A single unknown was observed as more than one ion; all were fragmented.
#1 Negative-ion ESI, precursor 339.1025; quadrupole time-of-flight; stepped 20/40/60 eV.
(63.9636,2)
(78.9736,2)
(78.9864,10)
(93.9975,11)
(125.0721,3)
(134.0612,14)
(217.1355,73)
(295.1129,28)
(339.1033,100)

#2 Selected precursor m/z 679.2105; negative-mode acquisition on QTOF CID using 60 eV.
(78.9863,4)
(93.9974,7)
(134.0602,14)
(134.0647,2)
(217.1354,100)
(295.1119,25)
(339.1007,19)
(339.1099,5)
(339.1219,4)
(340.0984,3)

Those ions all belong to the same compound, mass 340.1098 from 339.1025 as [M-H]-; 340.1089 from 679.2105 as [2M-H]-.
Question: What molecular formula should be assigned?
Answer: C15H20N2O5S
Question: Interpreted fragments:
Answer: from the [2M-H]- precursor, 295.1119 C14H19N2O3S-, 217.1354 C13H17N2O-, 134.0602 C8H8NO-, 93.9974 CH4NO2S-, 78.9863 CH3O2S-
Question: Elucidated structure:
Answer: O=C(NCC1CCN(S(C)(=O)=O)C1)c1cc(C)cc(C(=O)O)c1
Question: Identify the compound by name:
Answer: 3-{[(1-methanesulfonylpyrrolidin-3-yl)methyl]carbamoyl}-5-methylbenzoic acid
